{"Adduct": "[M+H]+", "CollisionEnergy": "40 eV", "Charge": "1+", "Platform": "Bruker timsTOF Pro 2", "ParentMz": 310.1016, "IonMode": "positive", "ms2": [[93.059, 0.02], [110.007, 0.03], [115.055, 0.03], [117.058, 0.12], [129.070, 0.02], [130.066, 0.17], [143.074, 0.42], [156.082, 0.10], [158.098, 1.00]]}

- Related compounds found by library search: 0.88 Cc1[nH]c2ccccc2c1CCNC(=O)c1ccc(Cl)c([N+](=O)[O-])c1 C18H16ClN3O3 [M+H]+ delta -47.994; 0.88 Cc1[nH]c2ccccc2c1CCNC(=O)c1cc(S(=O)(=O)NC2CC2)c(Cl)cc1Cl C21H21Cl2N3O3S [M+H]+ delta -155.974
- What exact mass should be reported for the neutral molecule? 309.0936
- Deduce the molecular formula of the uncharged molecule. C17H15N3OS
- What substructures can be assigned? aniline nitrogen, benzene ring, thiophene
- In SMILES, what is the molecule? c1csc(-c2noc(CN3CC4(CC4)c4ccccc43)n2)c1
